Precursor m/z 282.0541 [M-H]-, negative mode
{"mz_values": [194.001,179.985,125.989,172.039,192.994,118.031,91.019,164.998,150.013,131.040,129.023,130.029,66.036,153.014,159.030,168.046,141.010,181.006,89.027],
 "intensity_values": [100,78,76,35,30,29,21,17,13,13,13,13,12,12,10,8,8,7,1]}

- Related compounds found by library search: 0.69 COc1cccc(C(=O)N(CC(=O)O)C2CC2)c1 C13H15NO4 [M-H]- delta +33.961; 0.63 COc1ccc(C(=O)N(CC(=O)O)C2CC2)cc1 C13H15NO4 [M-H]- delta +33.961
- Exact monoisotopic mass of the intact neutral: 283.0611
- Which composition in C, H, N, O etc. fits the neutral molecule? C13H14ClNO4
- Note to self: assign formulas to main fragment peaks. 194.001 C9H5ClNO2-, 192.994 C9H4ClNO2-, 179.985 C8H3ClNO2-, 125.989 C6H3ClO-, 118.031 C7H4NO-
- Loss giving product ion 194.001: C4H8O2
- Present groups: carboxylic acid; amide; methoxy; benzene ring; aryl chloride
- Enter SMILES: COc1cc(C(=O)NC2CC(C(=O)O)C2)ccc1Cl
- Substance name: (1s,3s)-3-(4-chloro-3-methoxybenzamido)cyclobutane-1-carboxylic acid
- Instrument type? Bruker timsTOF Pro 2
- CE: 60 eV
- CCS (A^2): 164.1
